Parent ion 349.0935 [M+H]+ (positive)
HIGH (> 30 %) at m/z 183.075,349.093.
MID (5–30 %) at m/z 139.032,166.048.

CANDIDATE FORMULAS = C10H13F5N4O4 (+1.5 ppm), C15H16ClF3N2O2 (+2.8 ppm), C16H9FN8O (-6.1 ppm), C17H15F2N2O2P (+6.6 ppm), C9H19F2N4O4PS (+8.5 ppm); 108 CHNOPSFCl formulas within 10 ppm
FORMULA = C15H16ClF3N2O2
GROUPS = amide; benzene ring; pyrrolidine; trifluoromethyl; aryl chloride
NAME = (3S,4S)-1-[2-(2-chloro-3-methylphenyl)acetyl]-4-(trifluoromethyl)pyrrolidine-3-carboxamide
SMILES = Cc1cccc(CC(=O)N2CC(C(N)=O)C(C(F)(F)F)C2)c1Cl
INSTRUMENT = Bruker timsTOF Pro 2
COLLISION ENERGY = 20 eV
CCS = 171.1
